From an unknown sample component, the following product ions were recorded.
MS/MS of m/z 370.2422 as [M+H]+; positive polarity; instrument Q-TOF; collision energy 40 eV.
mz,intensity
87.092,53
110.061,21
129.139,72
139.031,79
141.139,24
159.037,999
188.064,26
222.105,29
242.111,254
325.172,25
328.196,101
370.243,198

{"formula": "C18H29F2N5O", "groups": "amide; tertiary amine; piperidine; piperazine; pyrazole", "smiles": "CC(C)N1CCN(C2CCN(C(=O)c3ccnn3CC(F)F)CC2)CC1"}
